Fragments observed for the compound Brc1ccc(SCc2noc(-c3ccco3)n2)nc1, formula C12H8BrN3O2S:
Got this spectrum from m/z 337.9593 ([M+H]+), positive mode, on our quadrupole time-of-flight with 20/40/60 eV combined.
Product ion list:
mass/charge	Abund [%]	label
94.0294	87
95.0133	45
150.0430	63	C7H6N2O2+
155.9450	92	C5H3BrN+
188.9247	15	C5H4BrNS+
189.9327	100	C5H5BrNS+
226.9280	45
337.9602	37	C12H9BrN3O2S+
CCS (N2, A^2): 161.0
